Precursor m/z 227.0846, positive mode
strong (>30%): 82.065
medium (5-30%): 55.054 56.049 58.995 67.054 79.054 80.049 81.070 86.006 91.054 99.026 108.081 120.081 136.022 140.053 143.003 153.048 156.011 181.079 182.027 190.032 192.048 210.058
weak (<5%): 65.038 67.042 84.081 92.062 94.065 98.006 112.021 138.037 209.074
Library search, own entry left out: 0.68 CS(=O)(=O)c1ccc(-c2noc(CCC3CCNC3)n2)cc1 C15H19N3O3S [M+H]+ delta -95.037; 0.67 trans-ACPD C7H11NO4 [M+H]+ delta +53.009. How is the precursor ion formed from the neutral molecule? [M+H]+. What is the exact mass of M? 226.0776. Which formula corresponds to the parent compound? C10H14N2O2S. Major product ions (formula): 210.058 C10H12NO2S+; 181.079 C9H13N2S+; 140.053 C7H10NS+; 82.065 C5H8N+; 81.070 C6H9+. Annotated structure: O=C(O)c1csc(CC2CCNCC2)n1. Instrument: Orbitrap ID-X. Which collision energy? NCE 60.
